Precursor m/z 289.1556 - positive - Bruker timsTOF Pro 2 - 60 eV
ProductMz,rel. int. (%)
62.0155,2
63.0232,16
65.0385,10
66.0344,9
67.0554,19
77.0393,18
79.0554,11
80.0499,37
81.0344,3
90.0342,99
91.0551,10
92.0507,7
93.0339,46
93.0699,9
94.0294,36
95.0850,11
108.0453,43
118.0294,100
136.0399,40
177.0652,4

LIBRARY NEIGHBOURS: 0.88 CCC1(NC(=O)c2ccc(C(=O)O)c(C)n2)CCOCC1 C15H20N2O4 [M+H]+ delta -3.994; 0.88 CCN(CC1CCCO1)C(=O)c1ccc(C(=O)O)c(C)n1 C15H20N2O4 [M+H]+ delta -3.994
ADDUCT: [M+H]+
CANDIDATE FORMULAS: C16H20N2O3 (+3.2 ppm), C12H24F3O2P (+6.0 ppm), C11H20F4N2O2 (+7.7 ppm); 21 CHNOPSFCl formulas within 10 ppm
FORMULA: C16H20N2O3
FRAGMENTS: 136.0399 C7H6NO2+; 118.0294 C7H4NO+; 108.0453 C6H6NO+; 94.0294 C5H4NO+; 93.0339 C6H5O+; 90.0342 C6H4N+; 80.0499 C5H6N+; 67.0554 C5H7+
RDBE: 8
SMILES: Cc1nc(C(=O)N(C)CC2CC=CCC2)ccc1C(=O)O
